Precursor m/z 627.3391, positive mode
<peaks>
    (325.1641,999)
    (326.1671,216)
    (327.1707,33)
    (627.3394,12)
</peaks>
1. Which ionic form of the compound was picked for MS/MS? [2M+Na]+
2. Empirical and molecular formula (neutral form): C16H22N4O2
3. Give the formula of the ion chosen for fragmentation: C32H44N8NaO4+
4. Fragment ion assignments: 325.1641 C16H22N4NaO2+
5. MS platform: Bruker timsTOF Pro 2
6. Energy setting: stepped 20/40/60 eV
7. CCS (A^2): 256.4
